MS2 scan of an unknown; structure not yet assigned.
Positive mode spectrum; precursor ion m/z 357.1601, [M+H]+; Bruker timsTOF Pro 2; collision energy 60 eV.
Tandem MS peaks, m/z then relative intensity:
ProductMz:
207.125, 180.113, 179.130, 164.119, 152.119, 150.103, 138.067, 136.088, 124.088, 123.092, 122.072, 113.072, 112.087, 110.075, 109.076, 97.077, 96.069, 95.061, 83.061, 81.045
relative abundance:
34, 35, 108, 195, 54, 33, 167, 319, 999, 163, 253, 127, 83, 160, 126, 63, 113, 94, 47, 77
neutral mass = 356.1518
formula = C15H24N4O4S
rdbe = 6
groups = lactam, sulfonamide, pyrazole
smiles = Cc1cc(N2CCCC(NS(=O)(=O)CC3CCOC3)C2=O)n(C)n1
name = N-[1-(1,3-dimethyl-1H-pyrazol-5-yl)-2-oxopiperidin-3-yl]-1-(oxolan-3-yl)methanesulfonamide
